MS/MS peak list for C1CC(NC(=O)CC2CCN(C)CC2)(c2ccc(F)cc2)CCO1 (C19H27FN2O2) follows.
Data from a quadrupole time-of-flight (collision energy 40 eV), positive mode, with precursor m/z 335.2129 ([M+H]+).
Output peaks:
abundant, >30%: 149.077,109.045,140.108,123.061,96.081,121.045,135.061,179.087
less abundant, 5-30%: 161.077,157.134,151.056,146.054,126.092,335.214
low abundance, <5%: 83.050,151.092,103.055,129.070,123.025,115.055
